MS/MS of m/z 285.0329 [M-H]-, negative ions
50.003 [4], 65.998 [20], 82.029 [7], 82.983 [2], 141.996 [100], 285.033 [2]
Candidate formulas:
C8H11N6O2PS (0.0 ppm), C14H10N2O3S (-3.6 ppm), C14H7FN2O4 (+4.2 ppm), C12H9F3N2OS (+4.9 ppm); 27 CHNOPSFCl formulas within 5 ppm
Predicted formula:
C14H10N2O3S
Product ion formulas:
141.996 C5H4NO2S-
Output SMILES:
COC(=O)c1csc(C(=O)c2c[nH]c3ccccc23)n1
Instrument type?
Orbitrap ID-X
Which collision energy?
NCE 30%
